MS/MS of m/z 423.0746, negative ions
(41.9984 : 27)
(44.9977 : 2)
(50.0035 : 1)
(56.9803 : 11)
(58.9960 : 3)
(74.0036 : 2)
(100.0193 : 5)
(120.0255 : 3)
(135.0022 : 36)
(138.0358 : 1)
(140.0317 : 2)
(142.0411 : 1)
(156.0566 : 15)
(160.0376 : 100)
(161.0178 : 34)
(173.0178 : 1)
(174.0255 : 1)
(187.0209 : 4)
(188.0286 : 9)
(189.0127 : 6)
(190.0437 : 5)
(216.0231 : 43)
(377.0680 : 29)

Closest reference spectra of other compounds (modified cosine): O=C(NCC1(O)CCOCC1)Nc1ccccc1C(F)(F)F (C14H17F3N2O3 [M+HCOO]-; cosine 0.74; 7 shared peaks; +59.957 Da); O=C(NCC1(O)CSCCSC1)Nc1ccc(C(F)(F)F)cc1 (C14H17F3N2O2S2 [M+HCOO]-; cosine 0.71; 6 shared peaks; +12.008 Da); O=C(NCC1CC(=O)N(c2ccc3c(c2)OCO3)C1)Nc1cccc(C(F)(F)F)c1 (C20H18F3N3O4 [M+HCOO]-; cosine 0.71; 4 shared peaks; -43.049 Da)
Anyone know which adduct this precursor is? [M+HCOO]-
Formulas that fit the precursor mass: C17H13F3N4OS (+0.5 ppm), C12H21Cl2FN2O6 (+0.9 ppm), C13H17Cl2FN6O2 (-2.7 ppm), C22H10N4O3 (+2.9 ppm), C14H21Cl2N4O2P (-4.0 ppm); 86 CHNOPSFCl formulas within 5 ppm
Deduce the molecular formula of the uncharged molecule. C17H13F3N4OS
List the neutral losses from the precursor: CH2O2 (formic acid from the adduct) to 377.0680
Detected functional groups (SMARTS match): urea; benzene ring; thiophene; trifluoromethyl
Deduced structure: N(C(=O)NCc1nccnc1-c1ccsc1)c1ccc(C(F)(F)F)cc1
Instrument: Orbitrap ID-X, MSn scans merged into one pseudo-MS2
Which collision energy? merged NCE 15/20/40/60
